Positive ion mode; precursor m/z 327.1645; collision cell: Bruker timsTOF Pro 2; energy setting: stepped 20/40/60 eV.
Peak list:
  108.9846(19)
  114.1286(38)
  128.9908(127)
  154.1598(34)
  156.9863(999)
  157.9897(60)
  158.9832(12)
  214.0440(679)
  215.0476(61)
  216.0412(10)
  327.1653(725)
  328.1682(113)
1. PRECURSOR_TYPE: [M+H]+
2. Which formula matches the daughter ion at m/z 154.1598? C10H20N+
3. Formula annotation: C17H24ClFN2O
4. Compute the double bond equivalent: 6
5. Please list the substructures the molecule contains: amide; tertiary amine; benzene ring; piperidine; aryl fluoride; aryl chloride
6. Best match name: 4-chloro-N-[1-(3,5-dimethylpiperidin-1-yl)propan-2-yl]-2-fluorobenzamide
7. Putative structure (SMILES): CC1CC(C)CN(CC(C)NC(=O)c2ccc(Cl)cc2F)C1
